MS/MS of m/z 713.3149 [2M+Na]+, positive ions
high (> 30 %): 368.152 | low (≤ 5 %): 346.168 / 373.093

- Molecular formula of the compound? C17H23N5OS
- Which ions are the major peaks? 368.152 C17H23N5NaOS+
- Instrument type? Bruker timsTOF Pro 2
- Collision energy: 20/40/60 eV combined
- CCS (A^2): 258.2
